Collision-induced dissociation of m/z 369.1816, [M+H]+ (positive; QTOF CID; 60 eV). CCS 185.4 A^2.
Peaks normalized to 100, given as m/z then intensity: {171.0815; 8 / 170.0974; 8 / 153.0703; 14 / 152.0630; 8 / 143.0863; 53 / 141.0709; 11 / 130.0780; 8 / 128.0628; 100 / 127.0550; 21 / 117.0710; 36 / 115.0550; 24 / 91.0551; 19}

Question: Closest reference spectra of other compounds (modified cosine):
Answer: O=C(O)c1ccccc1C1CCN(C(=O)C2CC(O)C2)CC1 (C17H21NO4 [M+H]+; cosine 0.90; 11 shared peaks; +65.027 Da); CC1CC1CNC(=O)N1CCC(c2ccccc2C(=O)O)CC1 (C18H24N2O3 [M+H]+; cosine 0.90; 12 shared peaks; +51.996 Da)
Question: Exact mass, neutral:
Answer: 368.1736
Question: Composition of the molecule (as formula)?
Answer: C21H24N2O4
Question: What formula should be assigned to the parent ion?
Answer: C21H25N2O4+
Question: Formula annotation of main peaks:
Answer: 143.0863 C11H11+; 128.0628 C10H8+; 117.0710 C9H9+
Question: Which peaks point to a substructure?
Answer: 91.0551 = benzyl/tropylium
Question: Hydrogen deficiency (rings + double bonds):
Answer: 11
Question: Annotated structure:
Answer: O=C(O)c1ccccc1C1CCN(C(=O)NCCc2cccc(O)c2)CC1
